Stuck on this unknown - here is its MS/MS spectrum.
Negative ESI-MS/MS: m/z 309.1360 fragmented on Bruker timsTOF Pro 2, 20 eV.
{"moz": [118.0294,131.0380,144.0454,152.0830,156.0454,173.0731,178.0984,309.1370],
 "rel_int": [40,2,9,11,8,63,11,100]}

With [M-H]- as the ion type, we get M = 309.1360 + 1.0073 = 310.1433.
Accurate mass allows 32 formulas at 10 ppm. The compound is C17H18N4O2 (+1.0 ppm, 11 rings plus double bonds).
Here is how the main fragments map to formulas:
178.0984 C9H12N3O-, loss of C8H5NO
173.0731 C10H9N2O-, loss of C7H8N2O
152.0830 C7H10N3O-, loss of C10H7NO
144.0454 C9H6NO-, loss of C8H11N3O
118.0294 C7H4NO-, loss of C10H13N3O
Substructures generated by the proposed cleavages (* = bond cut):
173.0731 *N1CC(Oc2ccc(C#N)cc2)C1
152.0830 *N(*)C(=O)Cc1c(C)n[nH]c1C
118.0294 *Oc1ccc(C#N)cc1
We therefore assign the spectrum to Cc1n[nH]c(C)c1CC(=O)N1CC(Oc2ccc(C#N)cc2)C1, a compound of formula C17H18N4O2.
